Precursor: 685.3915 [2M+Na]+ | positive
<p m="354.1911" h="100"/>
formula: C17H25N5O2
precursor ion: C34H50N10NaO4+
fragments: 354.1911 C17H25N5NaO2+
rdbe: 8
instrument: Bruker timsTOF Pro 2
collision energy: 20 eV
ccs: 269.4
